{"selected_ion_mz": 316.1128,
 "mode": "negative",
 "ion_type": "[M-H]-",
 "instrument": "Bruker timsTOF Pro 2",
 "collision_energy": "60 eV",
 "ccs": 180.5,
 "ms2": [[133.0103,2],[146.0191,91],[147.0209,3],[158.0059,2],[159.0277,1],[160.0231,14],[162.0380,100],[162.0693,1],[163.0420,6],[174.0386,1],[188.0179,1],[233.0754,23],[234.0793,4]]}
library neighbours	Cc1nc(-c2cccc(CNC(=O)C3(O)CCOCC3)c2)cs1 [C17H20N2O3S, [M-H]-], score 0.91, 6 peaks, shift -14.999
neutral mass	317.1198
candidate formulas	C16H19N3O2S (+0.9 ppm), C13H21Cl2N5 (+8.4 ppm), C13H23N3O2S2 (-9.8 ppm); 49 CHNOPSFCl formulas within 10 ppm
formula	C16H19N3O2S
precursor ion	C16H18N3O2S-
groups	amide, benzene ring, thiazole
name	N-{[3-(2-methyl-1,3-thiazol-4-yl)phenyl]methyl}-2-(N-methylacetamido)acetamide
smiles	CC(=O)N(C)CC(=O)NCc1cccc(-c2csc(C)n2)c1
